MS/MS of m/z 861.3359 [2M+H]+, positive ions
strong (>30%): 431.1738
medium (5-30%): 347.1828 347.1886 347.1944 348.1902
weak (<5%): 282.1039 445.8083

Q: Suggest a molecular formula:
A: C22H24F2N4OS
Q: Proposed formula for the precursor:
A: C44H49F4N8O2S2+
Q: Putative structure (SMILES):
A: O=C(Cn1c(SC(F)F)nc2ccccc21)NC1CCN(Cc2ccccc2)CC1
Q: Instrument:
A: Bruker timsTOF Pro 2
Q: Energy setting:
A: stepped 20/40/60 eV
Q: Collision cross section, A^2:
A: 276.0
